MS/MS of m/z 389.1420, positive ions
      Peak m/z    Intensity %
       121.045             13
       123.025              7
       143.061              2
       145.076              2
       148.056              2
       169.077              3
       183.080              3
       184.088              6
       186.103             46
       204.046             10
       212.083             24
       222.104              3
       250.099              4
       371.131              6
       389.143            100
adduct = [M+H]+
neutral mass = 388.1336
candidate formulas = C22H17FN4O2 (+3.0 ppm), C16H24F4O4S (+4.1 ppm), C12H21ClN10OS (+9.8 ppm), C22H22F2O2S (+10.0 ppm); 132 CHNOPSFCl formulas within 10 ppm
formula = C22H17FN4O2
precursor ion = C22H18FN4O2+
groups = amide; aniline nitrogen; benzene ring; pyridine; aryl fluoride
smiles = O=C(Cc1coc(-c2ccc(F)cc2)n1)Nc1ccccc1Nc1ccncc1
instrument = Bruker timsTOF Pro 2
collision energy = stepped 20/40/60 eV
ccs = 195.1
